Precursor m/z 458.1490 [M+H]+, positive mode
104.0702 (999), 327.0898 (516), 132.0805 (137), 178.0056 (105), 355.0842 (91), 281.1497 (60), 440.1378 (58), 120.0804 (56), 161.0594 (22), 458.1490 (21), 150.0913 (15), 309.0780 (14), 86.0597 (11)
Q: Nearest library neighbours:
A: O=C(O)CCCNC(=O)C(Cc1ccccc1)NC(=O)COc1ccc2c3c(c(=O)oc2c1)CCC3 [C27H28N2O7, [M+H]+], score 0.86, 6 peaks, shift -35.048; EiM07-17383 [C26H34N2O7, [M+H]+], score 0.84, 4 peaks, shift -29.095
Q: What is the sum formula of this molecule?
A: C23H24ClN3O5
Q: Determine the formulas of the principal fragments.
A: 440.1378 C23H23ClN3O4+; 355.0842 C19H16ClN2O3+; 327.0898 C18H16ClN2O2+; 281.1497 C14H21N2O4+; 178.0056 C9H5ClNO+; 132.0805 C9H10N+; 120.0804 C8H10N+; 104.0702 C4H10NO2+
Q: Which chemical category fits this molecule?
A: Indolecarboxylic acids and derivatives
Q: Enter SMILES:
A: O=C(NC(Cc1ccccc1)C(O)C(=O)N1CC(O)C(O)C1)c1cc2cc(Cl)ccc2[nH]1
Q: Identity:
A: Ingliforib
Q: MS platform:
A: Orbitrap ID-X
Q: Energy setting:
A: NCE 20%
